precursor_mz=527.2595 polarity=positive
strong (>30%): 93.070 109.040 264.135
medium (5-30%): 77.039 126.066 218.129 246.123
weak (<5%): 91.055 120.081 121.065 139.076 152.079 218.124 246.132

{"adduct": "[2M+H]+", "formula": "C13H17N3O3", "precursor_ion": "C26H35N6O6+", "smiles": "Cc1c[nH]nc1C(=O)NC1CC2CC(C(=O)O)CC21", "instrument": "Bruker timsTOF Pro 2", "collision_energy": "20/40/60 eV combined", "ccs": "229.9"}
